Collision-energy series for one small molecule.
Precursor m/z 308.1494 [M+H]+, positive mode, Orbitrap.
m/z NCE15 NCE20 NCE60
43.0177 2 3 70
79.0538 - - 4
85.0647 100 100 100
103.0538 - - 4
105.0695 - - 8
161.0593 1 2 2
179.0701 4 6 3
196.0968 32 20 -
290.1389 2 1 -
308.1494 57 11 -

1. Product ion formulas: 196.0968 C10H14NO3+; 85.0647 C5H9O+; 43.0177 C2H3O+
2. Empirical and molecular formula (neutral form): C16H21NO5
3. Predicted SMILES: COc1cc(C(=O)O)ccc1CCNC(=O)C1(C)CCCO1
